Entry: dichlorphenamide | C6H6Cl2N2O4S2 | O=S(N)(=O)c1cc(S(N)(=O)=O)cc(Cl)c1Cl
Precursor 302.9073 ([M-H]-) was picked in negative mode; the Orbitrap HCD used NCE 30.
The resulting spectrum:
#peak_mz,Relative intensity,annotation
77.9654,100,NO2S-
174.9835,24,
187.9575,15,C6H3ClNO2S-
202.9686,16,
223.9342,42,C6H4Cl2NO2S-
238.9451,80,
266.9299,52,C6H4ClN2O4S2-
302.9063,73,C6H5Cl2N2O4S2-
